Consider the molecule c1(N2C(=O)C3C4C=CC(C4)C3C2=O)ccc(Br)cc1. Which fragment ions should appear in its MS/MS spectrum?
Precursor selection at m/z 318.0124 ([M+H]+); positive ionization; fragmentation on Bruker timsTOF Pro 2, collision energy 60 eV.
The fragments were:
(75.023 13.1%)[C6H3+]  (76.031 21.0%)[C6H4+]  (90.046 17.5%)[C7H6+]  (102.047 9.1%)[C8H6+]  (103.042 79.8%)[C7H5N+]  (117.058 100.0%)[C8H7N+]  (128.050 16.2%)[C9H6N+]  (129.058 61.1%)[C9H7N+]  (145.053 62.2%)[C9H7NO+]  (154.950 43.3%)[C6H4Br+]  (173.047 32.0%)[C10H7NO2+]
